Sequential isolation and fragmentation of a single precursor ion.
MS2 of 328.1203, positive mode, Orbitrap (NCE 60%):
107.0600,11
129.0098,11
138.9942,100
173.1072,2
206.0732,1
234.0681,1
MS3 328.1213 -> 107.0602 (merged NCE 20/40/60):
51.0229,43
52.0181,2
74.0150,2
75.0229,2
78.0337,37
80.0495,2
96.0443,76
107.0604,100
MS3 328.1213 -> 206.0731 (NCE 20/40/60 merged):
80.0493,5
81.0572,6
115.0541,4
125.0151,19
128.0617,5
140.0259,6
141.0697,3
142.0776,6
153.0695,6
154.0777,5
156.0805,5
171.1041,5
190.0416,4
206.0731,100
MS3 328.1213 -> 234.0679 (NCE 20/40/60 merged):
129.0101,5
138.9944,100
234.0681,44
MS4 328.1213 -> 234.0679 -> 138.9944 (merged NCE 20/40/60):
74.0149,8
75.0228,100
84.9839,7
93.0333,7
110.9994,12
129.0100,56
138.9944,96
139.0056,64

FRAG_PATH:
C18H19ClN3O+ -(C12H12ClNO)-> C6H7N2+
C18H19ClN3O+ -(C6H6N2O)-> C12H13ClN+
C18H19ClN3O+ -(C5H6N2)-> C13H13ClNO+ -(C6H9N)-> C7H4ClO+
Precursor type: [M+H]+
Composition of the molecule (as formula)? C18H18ClN3O
Structure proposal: O=C(c1cccc(Cl)c1)N1CCC2CN(c3ccccn3)CC21
Which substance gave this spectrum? 2-[1-(3-chlorobenzoyl)-octahydropyrrolo[3,4-b]pyrrol-5-yl]pyridine
